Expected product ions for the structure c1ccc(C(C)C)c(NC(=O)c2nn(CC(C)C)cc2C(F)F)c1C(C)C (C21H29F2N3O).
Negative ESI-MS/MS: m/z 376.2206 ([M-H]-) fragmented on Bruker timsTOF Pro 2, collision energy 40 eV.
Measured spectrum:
"peak_mz","RelativeIntensity","Ion"
"376.2227","6","C21H28F2N3O-"
"173.0900","43","C8H11F2N2-"
"153.0839","21","C8H10FN2-"
"133.0774","100","C8H9N2-"
"118.0543","9",""
"117.0466","5",""
